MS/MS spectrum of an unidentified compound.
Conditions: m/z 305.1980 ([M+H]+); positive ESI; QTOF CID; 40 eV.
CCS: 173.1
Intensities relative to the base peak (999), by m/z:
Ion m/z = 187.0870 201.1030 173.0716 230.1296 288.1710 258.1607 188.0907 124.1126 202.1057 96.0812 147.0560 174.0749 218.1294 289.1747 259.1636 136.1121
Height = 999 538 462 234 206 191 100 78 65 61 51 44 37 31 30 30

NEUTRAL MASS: 304.1899
PRECURSOR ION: C16H25N4O2+
FRAGMENTS: 288.1710 C16H22N3O2+, 258.1607 C15H20N3O+, 230.1296 C13H16N3O+, 201.1030 C12H13N2O+, 187.0870 C11H11N2O+, 173.0716 C10H9N2O+, 124.1126 C8H14N+, 96.0812 C6H10N+
NEUTRAL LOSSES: H3N (ammonia) to 288.1710
FORMULA: C16H24N4O2
RDBE: 7
GROUPS: alcohol; primary amine; tertiary amine; benzene ring; piperidine; imidazole
SMILES: C1CC(n2c(=O)[nH]c3ccccc32)CCN1CC(C)(O)CN
